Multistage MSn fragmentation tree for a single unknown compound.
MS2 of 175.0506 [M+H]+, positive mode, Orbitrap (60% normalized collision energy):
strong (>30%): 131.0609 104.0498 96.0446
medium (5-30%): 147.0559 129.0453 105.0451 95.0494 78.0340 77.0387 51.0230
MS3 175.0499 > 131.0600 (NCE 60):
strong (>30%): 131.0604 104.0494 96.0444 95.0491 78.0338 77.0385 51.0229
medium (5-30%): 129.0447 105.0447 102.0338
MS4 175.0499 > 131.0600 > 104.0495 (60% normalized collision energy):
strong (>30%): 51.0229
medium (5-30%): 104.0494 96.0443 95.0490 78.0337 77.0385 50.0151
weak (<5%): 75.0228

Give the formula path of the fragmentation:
C9H7N2O2+ -(CO2)-> C8H7N2+ -(CHN)-> C7H6N+
Provide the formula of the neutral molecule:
C9H6N2O2
Structure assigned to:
1,7-NAPHTHYRIDINE-2-CARBOXYLIC ACID
Connectivity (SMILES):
c1nccc2ccc(C(=O)O)nc12
